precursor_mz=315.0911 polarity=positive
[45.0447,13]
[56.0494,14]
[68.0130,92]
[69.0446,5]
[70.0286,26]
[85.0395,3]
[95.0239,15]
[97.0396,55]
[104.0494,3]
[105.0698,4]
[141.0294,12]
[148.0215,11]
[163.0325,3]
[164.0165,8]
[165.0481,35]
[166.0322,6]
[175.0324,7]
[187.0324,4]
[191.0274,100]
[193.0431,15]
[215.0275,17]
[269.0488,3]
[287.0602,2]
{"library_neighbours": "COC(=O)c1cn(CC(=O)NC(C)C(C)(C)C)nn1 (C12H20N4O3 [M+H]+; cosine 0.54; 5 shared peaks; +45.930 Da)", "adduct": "[M+H]+", "neutral_mass": "314.0837", "candidate_formulas": "C15H14N4O2S (+0.2 ppm), C7H15F5N4O2S (+0.8 ppm), C11H17ClF2N2O4 (-2.1 ppm), C10H15ClN8S (+3.0 ppm), C10H9F3N8O (-4.2 ppm); 29 CHNOPSFCl formulas within 5 ppm", "formula": "C15H14N4O2S", "groups": "amide; benzene ring; thiazole; pyrimidine", "smiles": "CCOc1cc(C(=O)Nc2nc3c(C)cccc3s2)ncn1", "name": "6-ethoxy-N-(4-methyl-1,3-benzothiazol-2-yl)pyrimidine-4-carboxamide", "instrument": "Orbitrap ID-X", "collision_energy": "60% (normalized)"}
